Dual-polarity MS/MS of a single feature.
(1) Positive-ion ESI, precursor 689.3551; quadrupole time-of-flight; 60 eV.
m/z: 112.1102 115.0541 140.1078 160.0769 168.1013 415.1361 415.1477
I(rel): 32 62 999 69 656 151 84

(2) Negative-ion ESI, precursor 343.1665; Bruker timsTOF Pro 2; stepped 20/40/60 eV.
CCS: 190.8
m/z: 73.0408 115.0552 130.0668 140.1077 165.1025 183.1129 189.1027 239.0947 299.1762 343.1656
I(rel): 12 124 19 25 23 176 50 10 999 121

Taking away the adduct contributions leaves 344.1739 from 689.3551 as [2M+H]+; 344.1738 from 343.1665 as [M-H]-.
1. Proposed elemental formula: C19H24N2O4
2. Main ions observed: from the [2M+H]+ precursor, 168.1013 C9H14NO2+, 160.0769 C10H10NO+, 140.1078 C8H14NO+, 115.0541 C9H7+, 112.1102 C7H14N+
3. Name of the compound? 3-[2-(2-oxoazocan-1-yl)acetamido]-2,3-dihydro-1H-indene-1-carboxylic acid
4. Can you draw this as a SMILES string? O=C(CN1CCCCCCC1=O)NC1CC(C(=O)O)c2ccccc21
